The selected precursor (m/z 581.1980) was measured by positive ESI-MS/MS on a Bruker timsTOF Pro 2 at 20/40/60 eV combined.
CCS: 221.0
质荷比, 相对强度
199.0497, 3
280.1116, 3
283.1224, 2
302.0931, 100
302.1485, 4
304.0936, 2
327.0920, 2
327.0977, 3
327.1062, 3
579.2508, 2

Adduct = [2M+Na]+
Neutral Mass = 279.1041
Formula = C13H17N3O2S
Fragments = 302.0931 C13H17N3NaO2S+
